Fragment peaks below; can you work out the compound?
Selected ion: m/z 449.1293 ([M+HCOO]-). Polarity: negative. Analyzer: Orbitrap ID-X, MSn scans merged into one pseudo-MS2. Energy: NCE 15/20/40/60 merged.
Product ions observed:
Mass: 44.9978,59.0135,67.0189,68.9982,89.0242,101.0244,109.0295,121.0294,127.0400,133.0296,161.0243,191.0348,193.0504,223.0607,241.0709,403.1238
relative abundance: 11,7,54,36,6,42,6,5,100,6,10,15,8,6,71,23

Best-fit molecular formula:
C17H24O11
Compound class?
Lipids and lipid-like molecules > Prenol lipids > Terpene glycosides
What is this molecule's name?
Gardenoside
Assigned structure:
COC(=O)C1=COC(OC2OC(CO)C(O)C(O)C2O)C2C1C=CC2(O)CO
Which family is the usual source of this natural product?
Rubiaceae
